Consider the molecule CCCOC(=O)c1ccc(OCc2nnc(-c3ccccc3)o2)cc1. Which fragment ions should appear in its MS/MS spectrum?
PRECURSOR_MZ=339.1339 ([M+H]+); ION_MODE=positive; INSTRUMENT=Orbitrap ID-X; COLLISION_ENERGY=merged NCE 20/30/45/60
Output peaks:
big peaks: 339.1335, 297.0872, 279.0765, 160.0630, 159.0551, 105.0332, 103.0540
mid-size peaks: 173.0709, 165.0545, 158.0598, 155.0699, 95.0488
small peaks: 130.0648, 124.0516, 122.0359, 118.0524, 117.0570, 104.0619, 91.0538, 77.0383
